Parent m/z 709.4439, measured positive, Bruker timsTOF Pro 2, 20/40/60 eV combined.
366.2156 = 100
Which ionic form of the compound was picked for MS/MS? [2M+Na]+. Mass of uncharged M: 343.2260. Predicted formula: C20H29N3O2. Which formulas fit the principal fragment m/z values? 366.2156 C20H29N3NaO2+. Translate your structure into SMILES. CCC(Cc1ccccc1)NC(=O)N1CCCN(C(=O)C2CC2)CC1.
